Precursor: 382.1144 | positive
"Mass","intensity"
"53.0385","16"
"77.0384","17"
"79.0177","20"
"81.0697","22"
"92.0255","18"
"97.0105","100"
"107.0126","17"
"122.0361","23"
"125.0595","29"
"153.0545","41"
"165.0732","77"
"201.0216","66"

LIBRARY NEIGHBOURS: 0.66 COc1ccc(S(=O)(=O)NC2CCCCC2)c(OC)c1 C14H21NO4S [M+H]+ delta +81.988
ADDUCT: [M+H]+
FORMULA: C18H23NO4S2
FRAGMENTS: 201.0216 C8H9O4S+, 165.0732 C10H13S+, 97.0105 C5H5S+
GROUPS: methoxy, sulfonamide, benzene ring, thiophene
SMILES: COc1ccc(S(=O)(=O)NCC2(c3cccs3)CCCC2)c(OC)c1
INSTRUMENT: Orbitrap ID-X, MSn scans merged into one pseudo-MS2
COLLISION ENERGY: stepped or merged NCE 15/20/40/60
